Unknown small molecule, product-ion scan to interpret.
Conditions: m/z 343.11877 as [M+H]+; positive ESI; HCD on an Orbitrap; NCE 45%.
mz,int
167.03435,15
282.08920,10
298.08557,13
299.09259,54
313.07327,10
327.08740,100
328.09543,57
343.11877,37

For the [M+H]+ case the neutral comes to 343.11877 - 1.0073 = 342.1115 Da.
40 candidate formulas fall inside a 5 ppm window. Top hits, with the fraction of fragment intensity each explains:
C16H19FO7 0.0 ppm, 96%
C12H18N6O4S +1.4 ppm, 100%
C19H18O6 +3.4 ppm, 100%
Tie-break: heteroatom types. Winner C19H18O6 (+3.4 ppm, RDBE 11); runner-up C12H18N6O4S needs more element kinds.
Candidate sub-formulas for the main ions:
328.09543 C18H16O6+, loss of a methyl radical (CH3)
327.08740 C18H15O6+, loss of CH4
313.07327 C17H13O6+, loss of C2H6
299.09259 C17H15O5+, loss of C2H4O
298.08557 C17H14O5+, loss of C2H5O
282.08920 C17H14O4+, loss of C2H5O2
Class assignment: Phenylpropanoids and polyketides > Flavonoids > O-methylated flavonoids
Organisms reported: Kaempferia parviflora, Boesenbergia rotunda and 2 more
Identification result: 5,7,3',4'-Tetramethoxyflavone (C19H18O6) with SMILES COc1cc(OC)c2c(=O)cc(-c3ccc(OC)c(OC)c3)oc2c1.
